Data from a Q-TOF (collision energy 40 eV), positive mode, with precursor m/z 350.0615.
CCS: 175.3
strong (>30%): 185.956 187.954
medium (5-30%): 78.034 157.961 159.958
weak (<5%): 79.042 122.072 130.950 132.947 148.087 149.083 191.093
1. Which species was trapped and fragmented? [M+H]+
2. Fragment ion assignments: 185.956 C6H5BrNO+; 157.961 C5H5BrN+; 149.083 C7H9N4+; 79.042 C5H5N+; 78.034 C5H4N+
3. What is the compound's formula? C14H16BrN5O
4. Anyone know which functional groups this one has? amide; aniline nitrogen; piperazine; pyrimidine; aryl bromide
5. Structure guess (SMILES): Cn1cc(Br)cc1C(=O)N1CCN(c2ncccn2)CC1
6. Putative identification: 2-[4-(4-bromo-1-methyl-1H-pyrrole-2-carbonyl)piperazin-1-yl]pyrimidine
